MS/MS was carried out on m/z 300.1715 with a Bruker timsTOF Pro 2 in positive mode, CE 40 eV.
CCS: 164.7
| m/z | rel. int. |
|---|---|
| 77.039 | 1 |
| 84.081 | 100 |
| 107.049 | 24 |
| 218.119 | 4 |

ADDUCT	[M+H]+
NEUTRAL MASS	299.1634
FORMULA	C17H21N3O2
FRAGMENTS	218.119 C13H16NO2+; 107.049 C7H7O+; 84.081 C5H10N+
SMILES	Cc1cnn(C2CCCN(C(=O)Cc3cccc(O)c3)C2)c1
NAME	2-(3-hydroxyphenyl)-1-[3-(4-methyl-1H-pyrazol-1-yl)piperidin-1-yl]ethan-1-one
